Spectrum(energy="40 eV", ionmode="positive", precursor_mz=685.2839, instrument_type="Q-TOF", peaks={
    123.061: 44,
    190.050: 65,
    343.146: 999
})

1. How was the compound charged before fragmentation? [2M+H]+
2. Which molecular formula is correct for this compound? C19H19FN2O3
3. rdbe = 11
4. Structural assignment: Cc1ccc(F)c(CN(C)C(=O)c2ccc3c(c2)C(=O)NCCO3)c1
